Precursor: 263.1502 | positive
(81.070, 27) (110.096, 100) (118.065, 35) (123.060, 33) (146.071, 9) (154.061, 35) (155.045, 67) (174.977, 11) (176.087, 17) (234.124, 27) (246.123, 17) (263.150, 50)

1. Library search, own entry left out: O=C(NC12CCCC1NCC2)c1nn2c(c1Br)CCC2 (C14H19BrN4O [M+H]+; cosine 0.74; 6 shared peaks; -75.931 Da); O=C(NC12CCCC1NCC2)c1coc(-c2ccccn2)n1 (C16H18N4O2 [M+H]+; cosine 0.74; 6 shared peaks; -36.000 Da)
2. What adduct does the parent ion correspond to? [M+H]+
3. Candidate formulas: C13H18N4O2 (-0.2 ppm), C13H26OS2 (+1.6 ppm), C8H19ClN8 (+3.1 ppm), C10H19FN4O3 (-4.6 ppm), C8H18F4N4O (+4.8 ppm); 6 CHNOPSFCl formulas within 5 ppm
4. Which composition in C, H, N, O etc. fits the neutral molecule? C13H18N4O2
5. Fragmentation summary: 234.124 C12H16N3O2+, 154.061 C6H8N3O2+, 118.065 C8H8N+, 110.096 C7H12N+, 81.070 C6H9+
6. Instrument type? Orbitrap ID-X
7. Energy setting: 30% (normalized)
